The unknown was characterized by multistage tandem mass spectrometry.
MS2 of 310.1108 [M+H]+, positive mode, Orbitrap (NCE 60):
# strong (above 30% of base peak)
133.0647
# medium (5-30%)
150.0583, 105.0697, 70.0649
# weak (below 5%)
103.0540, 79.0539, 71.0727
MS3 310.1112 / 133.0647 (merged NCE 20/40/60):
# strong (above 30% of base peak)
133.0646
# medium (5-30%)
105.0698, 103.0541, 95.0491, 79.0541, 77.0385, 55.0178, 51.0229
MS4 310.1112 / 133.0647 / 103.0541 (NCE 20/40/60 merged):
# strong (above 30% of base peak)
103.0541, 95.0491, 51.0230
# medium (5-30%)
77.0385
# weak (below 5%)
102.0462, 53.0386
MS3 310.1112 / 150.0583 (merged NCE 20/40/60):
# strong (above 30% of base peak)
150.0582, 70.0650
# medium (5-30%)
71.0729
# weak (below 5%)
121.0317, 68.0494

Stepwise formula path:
C15H20NO4S+, minus C6H11NO3S gives C9H9O+, minus CH2O gives C8H7+
C15H20NO4S+, minus C10H8O2 gives C5H12NO2S+
{"formula": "C15H19NO4S", "smiles": "c1cc(CC(=O)N2CCC(S(C)(=O)=O)C2)cc2c1OCC2"}
